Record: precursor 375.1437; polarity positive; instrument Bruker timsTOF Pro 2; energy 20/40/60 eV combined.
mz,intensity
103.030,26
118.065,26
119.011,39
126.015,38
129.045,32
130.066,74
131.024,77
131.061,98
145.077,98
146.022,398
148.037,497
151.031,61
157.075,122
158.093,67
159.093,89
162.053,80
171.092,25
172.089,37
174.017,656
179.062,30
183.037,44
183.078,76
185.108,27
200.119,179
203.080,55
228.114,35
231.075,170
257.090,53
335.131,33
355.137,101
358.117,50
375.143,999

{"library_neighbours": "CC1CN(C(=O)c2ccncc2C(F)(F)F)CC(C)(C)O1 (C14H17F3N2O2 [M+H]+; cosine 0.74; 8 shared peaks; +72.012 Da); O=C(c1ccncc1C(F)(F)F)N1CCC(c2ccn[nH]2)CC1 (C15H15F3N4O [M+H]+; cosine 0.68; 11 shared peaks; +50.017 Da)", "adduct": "[M+H]+", "formula": "C19H17F3N4O", "fragments": "174.017 C7H3F3NO+; 148.037 C6H5F3N+; 146.022 C6H3F3N+", "smiles": "N#Cc1ccccc1N1CCCN(C(=O)c2ccncc2C(F)(F)F)CC1"}
